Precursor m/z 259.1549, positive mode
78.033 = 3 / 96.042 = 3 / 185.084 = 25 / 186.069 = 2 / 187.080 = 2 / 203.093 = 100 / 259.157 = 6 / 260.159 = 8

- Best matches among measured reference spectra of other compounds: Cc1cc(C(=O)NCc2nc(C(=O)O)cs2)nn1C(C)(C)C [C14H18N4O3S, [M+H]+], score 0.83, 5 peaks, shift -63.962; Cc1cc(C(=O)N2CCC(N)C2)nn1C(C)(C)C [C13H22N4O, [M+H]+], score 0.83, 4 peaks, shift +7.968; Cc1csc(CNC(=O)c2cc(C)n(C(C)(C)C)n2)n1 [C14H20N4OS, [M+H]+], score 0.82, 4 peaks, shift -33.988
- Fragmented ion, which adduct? [M+H]+
- Which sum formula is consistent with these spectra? C14H18N4O
- Can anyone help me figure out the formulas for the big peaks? 203.093 C10H11N4O+; 185.084 C10H9N4+
- Sum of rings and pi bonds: 8
- Structure, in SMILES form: Cc1cc(NC(=O)c2cccnc2)n(C(C)(C)C)n1
- Which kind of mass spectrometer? Bruker timsTOF Pro 2
- Which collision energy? 20 eV
- CCS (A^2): 164.1
